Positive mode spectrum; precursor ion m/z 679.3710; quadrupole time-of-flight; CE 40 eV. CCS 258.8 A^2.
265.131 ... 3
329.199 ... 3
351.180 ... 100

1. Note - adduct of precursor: [2M+Na]+
2. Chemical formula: C18H24N4O2
3. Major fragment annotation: 351.180 C18H24N4NaO2+
4. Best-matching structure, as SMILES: COCc1n[nH]c(C2CCCCN2C(=O)c2cc(C)ccc2C)n1
